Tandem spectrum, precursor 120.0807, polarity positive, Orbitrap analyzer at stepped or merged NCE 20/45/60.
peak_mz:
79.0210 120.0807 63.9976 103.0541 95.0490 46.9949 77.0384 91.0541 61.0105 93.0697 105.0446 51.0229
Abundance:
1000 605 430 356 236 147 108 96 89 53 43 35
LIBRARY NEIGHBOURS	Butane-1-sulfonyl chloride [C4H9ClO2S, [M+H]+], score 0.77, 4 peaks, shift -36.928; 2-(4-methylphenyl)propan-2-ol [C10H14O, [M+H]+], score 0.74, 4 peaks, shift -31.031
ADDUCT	[M+H-H2O]+
CANDIDATE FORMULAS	C8H11NO (-0.6 ppm)
FORMULA	C8H11NO
FRAGMENTS	103.0541 C8H7+; 93.0697 C7H9+; 91.0541 C7H7+; 77.0384 C6H5+
RDBE	4
SMILES	NCC(O)c1ccccc1
NAME	2-Amino-1-phenylethanol
